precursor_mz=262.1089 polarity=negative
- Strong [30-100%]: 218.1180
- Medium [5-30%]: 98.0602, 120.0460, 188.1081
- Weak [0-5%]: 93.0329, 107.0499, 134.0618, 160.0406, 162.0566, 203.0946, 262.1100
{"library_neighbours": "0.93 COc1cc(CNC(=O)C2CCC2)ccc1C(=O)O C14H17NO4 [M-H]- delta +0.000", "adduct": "[M-H]-", "candidate_formulas": "C14H17NO4 (+1.6 ppm), C15H13N5 (-3.5 ppm), C9H18ClN5O2 (+4.8 ppm), C15H18FNS (+6.8 ppm), C5H16F3N7S (+8.3 ppm); 14 CHNOPSFCl formulas within 10 ppm", "formula": "C14H17NO4", "neutral_losses": "CO2 (carbon dioxide) to 218.1180", "smiles": "N(Cc1ccc(C(=O)O)c(OC)c1)C(=O)C1CC1C", "instrument": "Bruker timsTOF Pro 2", "collision_energy": "20/40/60 eV combined", "ccs": "173.8"}
